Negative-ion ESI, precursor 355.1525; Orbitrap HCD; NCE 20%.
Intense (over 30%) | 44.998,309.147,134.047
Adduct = [M+HCOO]-
Candidate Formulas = C16H18N6O (+0.3 ppm), C14H27ClO5 (-1.3 ppm), C15H28ClFOS (+3.1 ppm), C13H19FN6O2 (-3.4 ppm), C15H22F4O2 (-4.2 ppm); 17 CHNOPSFCl formulas within 5 ppm
Formula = C16H18N6O
Fragments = 309.147 C16H17N6O-, 134.047 C5H4N5-
Groups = amide, benzene ring, imidazole, pyrimidine
Smiles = CC(NC(=O)CCn1cnc2c(N)ncnc21)c1ccccc1
